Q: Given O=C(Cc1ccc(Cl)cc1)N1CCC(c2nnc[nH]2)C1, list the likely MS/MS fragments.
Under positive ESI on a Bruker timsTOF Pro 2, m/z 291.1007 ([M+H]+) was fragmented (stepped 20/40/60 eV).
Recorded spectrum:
strong (>30%): 110.0718 [C5H8N3+] 125.0158 [C7H6Cl+] 139.0985 [C6H11N4+] 291.1017 [C14H16ClN4O+]
medium (5-30%): 82.0409 [C3H4N3+] 89.0394 [C7H5+] 137.0832 273.0912 [C14H14ClN4+]
weak (<5%): 90.0467 [C7H6+] 99.0001
CCS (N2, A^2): 167.6
